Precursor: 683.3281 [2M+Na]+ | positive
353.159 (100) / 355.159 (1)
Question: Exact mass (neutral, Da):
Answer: 330.1692
Question: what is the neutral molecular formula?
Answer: C17H22N4O3
Question: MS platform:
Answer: Bruker timsTOF Pro 2
Question: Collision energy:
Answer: 20/40/60 eV combined
Question: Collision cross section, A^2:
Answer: 254.2
